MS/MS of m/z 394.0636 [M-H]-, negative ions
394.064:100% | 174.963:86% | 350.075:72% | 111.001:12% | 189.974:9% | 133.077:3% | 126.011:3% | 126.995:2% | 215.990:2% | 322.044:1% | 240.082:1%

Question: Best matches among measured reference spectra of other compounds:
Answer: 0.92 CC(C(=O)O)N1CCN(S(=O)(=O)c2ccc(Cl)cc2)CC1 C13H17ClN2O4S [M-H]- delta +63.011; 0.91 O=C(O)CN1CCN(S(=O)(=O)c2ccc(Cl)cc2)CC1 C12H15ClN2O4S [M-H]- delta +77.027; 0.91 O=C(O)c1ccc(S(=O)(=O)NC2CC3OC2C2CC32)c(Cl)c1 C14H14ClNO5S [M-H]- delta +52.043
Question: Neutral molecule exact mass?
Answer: 395.0707
Question: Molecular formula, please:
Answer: C17H18ClN3O4S
Question: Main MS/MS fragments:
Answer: 350.075 C16H17ClN3O2S-, 189.974 C6H5ClNO2S-, 174.963 C6H4ClO2S-, 133.077 C8H9N2-, 111.001 C6H4Cl-
Question: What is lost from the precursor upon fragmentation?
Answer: CO2 (carbon dioxide) to 350.075
Question: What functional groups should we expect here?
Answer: carboxylic acid, tertiary amine, sulfonamide, benzene ring, pyridine, piperazine, aryl chloride
Question: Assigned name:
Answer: 2-{[4-(3-chlorobenzenesulfonyl)piperazin-1-yl]methyl}pyridine-3-carboxylic acid
Question: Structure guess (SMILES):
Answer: O=C(O)c1cccnc1CN1CCN(S(=O)(=O)c2cccc(Cl)c2)CC1
Question: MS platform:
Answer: Bruker timsTOF Pro 2
Question: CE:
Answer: 20/40/60 eV combined
Question: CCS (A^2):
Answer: 180.8
